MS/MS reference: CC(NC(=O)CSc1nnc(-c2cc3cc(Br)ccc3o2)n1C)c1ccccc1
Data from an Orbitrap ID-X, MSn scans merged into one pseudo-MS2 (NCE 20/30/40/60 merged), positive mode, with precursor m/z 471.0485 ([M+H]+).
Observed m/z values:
105.070 100 C8H9+
220.947 31
235.970 60
238.155 22
260.029 33
349.959 73 C13H9BrN3O2S+
366.986 51 C13H12BrN4O2S+
